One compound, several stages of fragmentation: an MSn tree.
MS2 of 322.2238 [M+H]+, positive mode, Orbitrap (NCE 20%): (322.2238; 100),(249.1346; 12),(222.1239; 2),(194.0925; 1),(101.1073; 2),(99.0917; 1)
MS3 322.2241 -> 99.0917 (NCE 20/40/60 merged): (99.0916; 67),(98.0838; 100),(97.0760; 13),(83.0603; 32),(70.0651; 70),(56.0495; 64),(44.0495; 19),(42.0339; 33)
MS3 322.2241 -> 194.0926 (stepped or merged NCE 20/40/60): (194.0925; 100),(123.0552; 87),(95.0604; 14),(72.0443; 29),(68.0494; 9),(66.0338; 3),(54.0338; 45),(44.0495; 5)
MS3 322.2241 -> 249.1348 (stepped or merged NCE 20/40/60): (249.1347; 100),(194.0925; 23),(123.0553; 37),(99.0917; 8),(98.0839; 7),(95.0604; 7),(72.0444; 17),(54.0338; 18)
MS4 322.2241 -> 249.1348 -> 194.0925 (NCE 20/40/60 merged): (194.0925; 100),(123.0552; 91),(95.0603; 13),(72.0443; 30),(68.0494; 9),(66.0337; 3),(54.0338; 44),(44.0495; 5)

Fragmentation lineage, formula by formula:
C16H28N5O2+ -(C11H17N3O2)-> C5H11N2+
C16H28N5O2+ -(C7H16N2)-> C9H12N3O2+
C16H28N5O2+ -(C4H11N)-> C12H17N4O2+ -(C3H5N)-> C9H12N3O2+
What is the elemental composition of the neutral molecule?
C16H27N5O2
Output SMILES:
Cc1cc(C(=O)N2CCN(C)CC2)nn1CC(=O)NCC(C)C
